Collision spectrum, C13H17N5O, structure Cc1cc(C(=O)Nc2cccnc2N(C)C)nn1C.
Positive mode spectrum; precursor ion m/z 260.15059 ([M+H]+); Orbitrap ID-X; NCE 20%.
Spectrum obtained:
123.05516;24%, 136.08696;5%, 141.06576;63%, 227.11652;5%, 242.14002;9%, 260.15060;100%
